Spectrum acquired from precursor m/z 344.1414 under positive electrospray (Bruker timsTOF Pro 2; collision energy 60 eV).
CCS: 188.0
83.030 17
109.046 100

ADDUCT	[M+H]+
NEUTRAL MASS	343.1332
FORMULA	C18H18FN3O3
PRECURSOR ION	C18H19FN3O3+
SMILES	CC1(C(=O)Nc2ccc(=O)n(Cc3cccc(F)c3)c2)CCC(=O)N1
NAME	(2S)-N-{1-[(3-fluorophenyl)methyl]-6-oxo-1,6-dihydropyridin-3-yl}-2-methyl-5-oxopyrrolidine-2-carboxamide
